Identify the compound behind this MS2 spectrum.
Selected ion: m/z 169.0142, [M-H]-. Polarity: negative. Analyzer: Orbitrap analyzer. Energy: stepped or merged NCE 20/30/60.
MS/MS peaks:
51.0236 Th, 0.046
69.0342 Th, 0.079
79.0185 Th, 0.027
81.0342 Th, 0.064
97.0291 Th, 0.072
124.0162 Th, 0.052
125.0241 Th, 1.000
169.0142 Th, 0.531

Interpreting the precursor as [M-H]- gives M = 169.0142 + 1.0073, i.e. 170.0215 Da.
2 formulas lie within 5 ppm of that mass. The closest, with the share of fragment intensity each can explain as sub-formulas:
C7H6O5 -0.3 ppm, 100%
C5H8F2O2S +1.0 ppm, 98%
The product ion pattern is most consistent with C7H6O5 (mass error -0.3 ppm, RDBE 5).
What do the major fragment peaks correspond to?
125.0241 C6H5O3-, loss of carbon dioxide (CO2)
124.0162 C6H4O3-, loss of CHO2
97.0291 C5H5O2-, loss of C2O3
81.0342 C5H5O-, loss of C2O4
Chemical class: Benzoic acids and derivatives
Found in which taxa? Vitis vinifera, Camellia sinensis, Terminalia chebula, among others
Identity: Gallic acid, C7H6O5, structure O=C(O)c1cc(O)c(O)c(O)c1.
